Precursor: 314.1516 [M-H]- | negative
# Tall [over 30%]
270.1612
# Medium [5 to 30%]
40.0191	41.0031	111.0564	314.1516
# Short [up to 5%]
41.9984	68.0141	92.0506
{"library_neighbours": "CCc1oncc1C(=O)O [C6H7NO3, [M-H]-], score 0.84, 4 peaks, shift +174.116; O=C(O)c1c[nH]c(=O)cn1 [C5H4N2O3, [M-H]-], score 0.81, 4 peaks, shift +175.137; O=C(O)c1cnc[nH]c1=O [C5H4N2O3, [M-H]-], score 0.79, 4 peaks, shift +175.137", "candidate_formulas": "C17H21N3O3 (+1.9 ppm), C15H26NO4P (-3.4 ppm), C14H25ClF3NO (+3.8 ppm); 16 CHNOPSFCl formulas within 5 ppm", "formula": "C17H21N3O3", "neutral_losses": "CO2 (carbon dioxide) to 270.1612", "smiles": "CN(Cc1nc(C(=O)O)co1)C1CCCN(c2ccccc2)C1", "instrument": "Orbitrap ID-X, MSn scans merged into one pseudo-MS2", "collision_energy": "merged NCE 20/30/40/60"}
